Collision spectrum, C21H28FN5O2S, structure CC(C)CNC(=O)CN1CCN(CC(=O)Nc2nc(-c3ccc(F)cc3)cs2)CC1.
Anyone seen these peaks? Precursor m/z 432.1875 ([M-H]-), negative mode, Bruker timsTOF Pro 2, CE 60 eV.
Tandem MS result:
70.9825	2
71.9910	5
82.0172	4
98.0355	3
124.0520	4
151.0025	12
151.0626	10
167.0943	16	C7H11N4O-
178.0129	4	C9H5FNS-
179.0946	3
181.1090	25	C8H13N4O-
182.1290	3	C9H16N3O-
191.0082	18	C9H4FN2S-
192.0159	100	C9H5FN2S-
193.0232	51	C9H6FN2S-
207.0167	4
216.0574	3
280.1774	60
303.0718	3	C14H12FN4OS-
319.1025	5
CCS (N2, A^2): 207.4
